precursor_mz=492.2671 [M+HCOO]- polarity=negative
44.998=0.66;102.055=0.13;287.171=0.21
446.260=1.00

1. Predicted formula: C19H37N5O7
2. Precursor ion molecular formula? C20H38N5O9-
3. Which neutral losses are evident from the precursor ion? CH2O2 (formic acid from the adduct) to 446.260
4. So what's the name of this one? sisomicin
5. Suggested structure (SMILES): CNC1C(O)C(OC2C(N)CC(N)C(OC3OC(CN)=CCC3N)C2O)OCC1(C)O
6. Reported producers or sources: Micromonospora inyonensis
7. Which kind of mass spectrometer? Orbitrap ID-X
8. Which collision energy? NCE 20
